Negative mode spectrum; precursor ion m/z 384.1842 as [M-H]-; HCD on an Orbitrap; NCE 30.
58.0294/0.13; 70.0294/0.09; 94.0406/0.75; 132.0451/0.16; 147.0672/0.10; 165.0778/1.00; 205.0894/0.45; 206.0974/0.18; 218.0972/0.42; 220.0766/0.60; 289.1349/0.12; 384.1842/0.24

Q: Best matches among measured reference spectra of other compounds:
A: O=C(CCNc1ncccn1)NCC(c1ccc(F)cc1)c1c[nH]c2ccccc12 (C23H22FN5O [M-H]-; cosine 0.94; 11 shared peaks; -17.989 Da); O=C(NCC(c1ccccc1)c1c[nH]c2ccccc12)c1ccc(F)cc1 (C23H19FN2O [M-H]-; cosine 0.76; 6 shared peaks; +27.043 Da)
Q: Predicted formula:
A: C23H23N5O
Q: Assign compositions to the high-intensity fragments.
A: 218.0972 C16H12N-, 206.0974 C15H12N-, 205.0894 C15H11N-, 165.0778 C7H9N4O-, 94.0406 C4H4N3-
Q: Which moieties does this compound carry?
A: amide, benzene ring, indole, pyrimidine
Q: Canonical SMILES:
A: O=C(CCNc1ncccn1)NCC(c1ccccc1)c1c[nH]c2ccccc12
